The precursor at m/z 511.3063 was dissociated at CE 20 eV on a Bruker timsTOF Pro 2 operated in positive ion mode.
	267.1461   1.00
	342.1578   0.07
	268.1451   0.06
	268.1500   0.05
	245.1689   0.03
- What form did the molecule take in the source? [2M+Na]+
- Monoisotopic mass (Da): 244.1576
- Elemental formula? C15H20N2O
- Peak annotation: 267.1461 C15H20N2NaO+
